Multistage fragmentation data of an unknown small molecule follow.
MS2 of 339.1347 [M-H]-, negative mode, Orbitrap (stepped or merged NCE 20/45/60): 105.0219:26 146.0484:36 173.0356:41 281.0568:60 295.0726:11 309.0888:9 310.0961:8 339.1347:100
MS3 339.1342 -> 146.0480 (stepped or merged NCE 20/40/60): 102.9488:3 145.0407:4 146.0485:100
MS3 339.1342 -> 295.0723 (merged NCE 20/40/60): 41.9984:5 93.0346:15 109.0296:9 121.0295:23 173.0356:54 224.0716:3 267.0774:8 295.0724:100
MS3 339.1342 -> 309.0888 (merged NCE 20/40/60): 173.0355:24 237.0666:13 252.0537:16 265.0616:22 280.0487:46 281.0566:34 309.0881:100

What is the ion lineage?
C19H19N2O4- -(C11H13O3)-> C8H6N2O-
C19H19N2O4- -(C3H8)-> C16H11N2O4-
C19H19N2O4- -(C2H6)-> C17H13N2O4-
- Formula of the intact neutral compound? C19H20N2O4
- SMILES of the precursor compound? CCOc1ccc(C(=O)Nc2ccc3c(c2)CC(=O)N3)cc1OCC
